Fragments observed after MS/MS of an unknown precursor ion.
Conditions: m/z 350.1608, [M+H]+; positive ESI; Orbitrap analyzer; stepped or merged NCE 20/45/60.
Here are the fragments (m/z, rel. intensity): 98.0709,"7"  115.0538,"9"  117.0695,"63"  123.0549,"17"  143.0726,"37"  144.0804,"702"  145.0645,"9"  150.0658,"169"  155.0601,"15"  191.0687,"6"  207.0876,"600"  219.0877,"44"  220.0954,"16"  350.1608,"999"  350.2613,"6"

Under [M+H]+, neutral M equals 350.1608 - 1.0073 = 349.1535 Da.
Against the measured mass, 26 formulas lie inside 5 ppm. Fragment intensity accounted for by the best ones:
C19H19N5O2 -1.0 ppm, 100%
C10H21FN9O2P -1.3 ppm, 100%
C18H23NO6 +2.8 ppm, 87%
C14H22F3N5S -3.7 ppm, 88%
C16H20FN5O3 -4.3 ppm, 100%
Tie-break: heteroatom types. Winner C19H19N5O2 (-1.0 ppm, RDBE 13); runner-up C16H20FN5O3 needs more element kinds.
Identify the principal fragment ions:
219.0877 C10H11N4O2+, loss of C9H9N
207.0876 C9H11N4O2+, loss of C10H9N
150.0658 C7H8N3O+, loss of C12H12N2O
144.0804 C10H10N+, loss of C9H10N4O2
143.0726 C10H9N+, loss of C9H11N4O2
Substructures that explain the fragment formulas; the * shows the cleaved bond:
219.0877 *CNc1ccnc2c1c(=O)n(C)c(=O)n2C
207.0876 *Nc1ccnc2c1c(=O)n(C)c(=O)n2C
144.0804 *CCc1c[nH]c2ccccc12
143.0726 *CCc1c[nH]c2ccccc12
The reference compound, Cn1c(=O)c2c(NCCc3c[nH]c4ccccc34)ccnc2n(C)c1=O, has the formula C19H19N5O2.
